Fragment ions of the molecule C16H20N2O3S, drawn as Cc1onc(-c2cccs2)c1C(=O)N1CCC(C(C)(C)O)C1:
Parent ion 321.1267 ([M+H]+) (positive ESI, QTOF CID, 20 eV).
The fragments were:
110.097=3 = C7H12N+
112.112=12 = C7H14N+
150.001=92 = C7H4NOS+
192.012=100 = C9H6NO2S+
194.007=5
221.039=3 = C10H9N2O2S+
233.039=2 = C11H9N2O2S+
303.117=92 = C16H19N2O2S+
321.128=20 = C16H21N2O3S+
CCS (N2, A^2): 171.8
